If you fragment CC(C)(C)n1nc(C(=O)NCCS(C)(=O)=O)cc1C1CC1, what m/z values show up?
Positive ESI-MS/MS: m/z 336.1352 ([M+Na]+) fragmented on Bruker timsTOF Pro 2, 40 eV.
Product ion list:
m_z=178.0977; int=100; ion=C9H12N3O+
m_z=134.0715; int=20; ion=C7H8N3+
m_z=280.0766; int=9
m_z=336.1382; int=8; ion=C14H23N3NaO3S+
m_z=146.0291; int=8
m_z=200.0787; int=7; ion=C9H11N3NaO+
m_z=134.0749; int=7
m_z=135.0543; int=7; ion=C7H7N2O+
